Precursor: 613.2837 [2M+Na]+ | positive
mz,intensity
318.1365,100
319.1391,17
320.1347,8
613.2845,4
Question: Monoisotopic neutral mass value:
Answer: 295.1467
Question: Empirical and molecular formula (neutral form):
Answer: C13H21N5OS
Question: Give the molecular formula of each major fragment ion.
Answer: 318.1365 C13H21N5NaOS+
Question: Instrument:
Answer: Bruker timsTOF Pro 2
Question: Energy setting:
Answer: 20 eV
Question: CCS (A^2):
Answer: 251.6
